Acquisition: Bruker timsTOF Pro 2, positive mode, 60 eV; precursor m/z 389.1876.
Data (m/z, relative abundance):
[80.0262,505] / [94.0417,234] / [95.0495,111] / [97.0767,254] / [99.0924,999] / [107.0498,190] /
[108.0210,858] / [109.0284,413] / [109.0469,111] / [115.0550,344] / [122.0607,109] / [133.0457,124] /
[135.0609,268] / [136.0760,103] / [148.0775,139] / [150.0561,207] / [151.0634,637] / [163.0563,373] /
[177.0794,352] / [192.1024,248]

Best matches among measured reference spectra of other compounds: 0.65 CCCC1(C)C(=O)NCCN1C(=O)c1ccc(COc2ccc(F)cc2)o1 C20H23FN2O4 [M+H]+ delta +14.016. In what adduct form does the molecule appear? [M+H]+. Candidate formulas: C21H25FN2O4 (+1.3 ppm), C14H33N2O6PS (+1.6 ppm), C21H28N2O3S (-4.5 ppm); 97 CHNOPSFCl formulas within 10 ppm. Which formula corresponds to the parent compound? C21H25FN2O4. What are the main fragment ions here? 192.1024 C11H14NO2+; 163.0563 C10H8FO+; 109.0284 C6H5O2+; 108.0210 C6H4O2+; 99.0924 C5H11N2+; 97.0767 C5H9N2+; 94.0417 C6H6O+; 80.0262 C5H4O+. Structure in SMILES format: O=C(c1ccc(COc2ccc(F)cc2)o1)N1CCN(CC2CCOC2)CC1.
